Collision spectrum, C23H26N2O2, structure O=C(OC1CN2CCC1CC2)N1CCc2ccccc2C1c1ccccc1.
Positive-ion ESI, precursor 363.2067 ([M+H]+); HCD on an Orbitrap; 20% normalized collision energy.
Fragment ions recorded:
(105.033 0.02);(110.096 0.30);(154.086 0.02);(193.101 0.03);(236.107 0.05);(363.207 1.00)
